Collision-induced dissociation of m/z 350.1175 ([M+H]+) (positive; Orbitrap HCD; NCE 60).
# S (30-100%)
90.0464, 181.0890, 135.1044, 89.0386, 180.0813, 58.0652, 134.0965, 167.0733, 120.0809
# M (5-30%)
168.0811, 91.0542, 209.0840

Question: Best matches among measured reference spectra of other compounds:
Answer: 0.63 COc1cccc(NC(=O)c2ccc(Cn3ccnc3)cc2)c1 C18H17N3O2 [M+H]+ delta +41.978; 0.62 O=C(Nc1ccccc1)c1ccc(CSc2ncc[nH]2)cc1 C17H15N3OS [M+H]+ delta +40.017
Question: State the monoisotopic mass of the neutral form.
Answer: 349.1096
Question: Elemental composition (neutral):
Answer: C16H19N3O4S
Question: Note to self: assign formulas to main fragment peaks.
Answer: 135.1044 C9H13N+; 134.0965 C9H12N+; 90.0464 C7H6+; 89.0386 C7H5+; 58.0652 C3H8N+
Question: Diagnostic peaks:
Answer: 91.0542 = benzyl/tropylium; 58.0652 = dimethyliminium
Question: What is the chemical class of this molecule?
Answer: Benzenoids > Benzene and substituted derivatives > Benzenesulfonamides
Question: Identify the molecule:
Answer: Resminostat
Question: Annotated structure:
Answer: CN(C)Cc1ccc(S(=O)(=O)n2ccc(C=CC(=O)NO)c2)cc1
